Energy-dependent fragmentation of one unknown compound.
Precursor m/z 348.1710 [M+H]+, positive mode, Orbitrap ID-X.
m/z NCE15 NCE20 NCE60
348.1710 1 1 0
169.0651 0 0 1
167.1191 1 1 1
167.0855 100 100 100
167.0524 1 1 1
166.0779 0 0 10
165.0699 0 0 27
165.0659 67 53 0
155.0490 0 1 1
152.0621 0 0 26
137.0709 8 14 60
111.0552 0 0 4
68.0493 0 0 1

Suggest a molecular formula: C21H21N3O2. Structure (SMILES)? Cc1ccc(=O)n(C(C)C(=O)NC(c2ccccc2)c2ccccc2)n1.
